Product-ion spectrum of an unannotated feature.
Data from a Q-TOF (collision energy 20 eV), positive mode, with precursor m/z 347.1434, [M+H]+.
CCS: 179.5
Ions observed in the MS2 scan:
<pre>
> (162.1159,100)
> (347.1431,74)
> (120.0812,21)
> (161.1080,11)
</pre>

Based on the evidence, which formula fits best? C18H22N2O3S. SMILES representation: O(C)c1ccc(C)cc1S(=O)(=O)N1CCN(c2ccccc2)CC1.
